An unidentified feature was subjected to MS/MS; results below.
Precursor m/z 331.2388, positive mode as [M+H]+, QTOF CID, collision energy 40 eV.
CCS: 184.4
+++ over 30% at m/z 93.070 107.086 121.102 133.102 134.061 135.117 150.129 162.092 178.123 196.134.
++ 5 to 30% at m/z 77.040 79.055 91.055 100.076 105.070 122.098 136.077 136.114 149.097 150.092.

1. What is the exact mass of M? 330.2307
2. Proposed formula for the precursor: C20H31N2O2+
3. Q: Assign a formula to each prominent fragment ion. 178.123 C11H16NO+; 162.092 C10H12NO+; 134.061 C8H8NO+
4. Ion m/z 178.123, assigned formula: C11H16NO+
5. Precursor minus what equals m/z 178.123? C9H15NO
6. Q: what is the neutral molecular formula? C20H30N2O2
7. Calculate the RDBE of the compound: 7
8. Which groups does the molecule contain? amide; alcohol; piperidine
9. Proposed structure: Cn1ccc(C(=O)N2CCC3(CCC(O)CC3)CC2)c1C1CCC1
